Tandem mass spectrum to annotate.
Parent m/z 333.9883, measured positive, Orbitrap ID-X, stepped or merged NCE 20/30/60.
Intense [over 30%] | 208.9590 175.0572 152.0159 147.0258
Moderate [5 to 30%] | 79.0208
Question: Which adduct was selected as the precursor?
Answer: [M+H]+
Question: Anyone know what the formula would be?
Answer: C15H12BrNOS
Question: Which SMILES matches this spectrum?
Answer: O=C1CC(c2ccccc2Br)Sc2ccccc2N1
